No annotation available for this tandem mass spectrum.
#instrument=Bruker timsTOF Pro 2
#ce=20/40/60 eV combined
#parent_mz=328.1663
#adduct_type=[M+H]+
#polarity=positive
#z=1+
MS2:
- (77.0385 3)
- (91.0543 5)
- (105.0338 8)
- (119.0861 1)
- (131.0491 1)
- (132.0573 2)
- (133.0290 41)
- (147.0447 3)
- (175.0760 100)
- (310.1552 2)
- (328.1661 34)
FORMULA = C18H21N3O3
SMILES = CC1(C)COc2c(C(=O)NC3CC(O)C3n3cccn3)cccc21
NAME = N-[(1S,2R,3R)-3-hydroxy-2-(1H-pyrazol-1-yl)cyclobutyl]-3,3-dimethyl-2,3-dihydro-1-benzofuran-7-carboxamide
